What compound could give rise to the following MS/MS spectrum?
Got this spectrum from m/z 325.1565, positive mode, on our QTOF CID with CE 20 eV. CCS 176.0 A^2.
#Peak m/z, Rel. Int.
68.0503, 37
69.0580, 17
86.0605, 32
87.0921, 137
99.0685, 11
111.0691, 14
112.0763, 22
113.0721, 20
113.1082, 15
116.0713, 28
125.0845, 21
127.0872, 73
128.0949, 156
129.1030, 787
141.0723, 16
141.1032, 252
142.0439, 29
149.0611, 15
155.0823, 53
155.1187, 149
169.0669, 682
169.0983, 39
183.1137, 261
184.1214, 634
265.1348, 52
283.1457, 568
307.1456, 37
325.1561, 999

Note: [M+H]+ assumed; M = 325.1565 - 1.0073 = 324.1492 Da.
At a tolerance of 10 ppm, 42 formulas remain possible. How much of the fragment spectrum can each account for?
C16H21FN2O4 +2.1 ppm, 100%
C10H22FN6O3P +5.3 ppm, 100%
C9H18F2N8O3 +6.9 ppm, 100%
C11H24N4O5S +7.7 ppm, 99%
C14H20F4N2O2 +9.7 ppm, 100%
Although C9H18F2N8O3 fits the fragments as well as C16H21FN2O4 does, the formula is C16H21FN2O4 (+2.1 ppm, RDBE 7).
Which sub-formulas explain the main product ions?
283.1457 C14H20FN2O3+, loss of ketene (C2H2O)
184.1214 C9H16N2O2+, loss of C7H6FO2
169.0669 C9H10FO2+, loss of C7H12N2O2
155.1187 C8H15N2O+, loss of C8H7FO3
141.1032 C7H13N2O+, loss of C9H9FO3
129.1030 C6H13N2O+, loss of C10H9FO3
128.0949 C6H12N2O+, loss of C10H10FO3
Here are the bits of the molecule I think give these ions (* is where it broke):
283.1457 *N1CCN(C(=O)C(C)Oc2ccc(OC)c(F)c2)CC1
184.1214 *C(C)C(=O)N1CCN(C(C)=O)CC1
169.0669 *C(C)Oc1ccc(OC)c(F)c1
141.1032 *C(C)C(=O)N1CCN(*)CC1
Final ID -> COc1ccc(OC(C)C(=O)N2CCN(C(C)=O)CC2)cc1F | C16H21FN2O4
